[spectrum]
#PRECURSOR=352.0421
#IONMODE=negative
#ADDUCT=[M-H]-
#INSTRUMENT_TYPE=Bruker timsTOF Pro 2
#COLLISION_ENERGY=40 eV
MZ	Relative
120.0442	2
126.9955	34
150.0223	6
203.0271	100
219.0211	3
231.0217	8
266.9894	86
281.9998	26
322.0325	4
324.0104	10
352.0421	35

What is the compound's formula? C16H16ClNO4S. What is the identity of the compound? 4-(2-chlorophenoxy)-N-(oxolan-3-yl)benzene-1-sulfonamide. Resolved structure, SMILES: O=S(=O)(NC1CCOC1)c1ccc(Oc2ccccc2Cl)cc1.
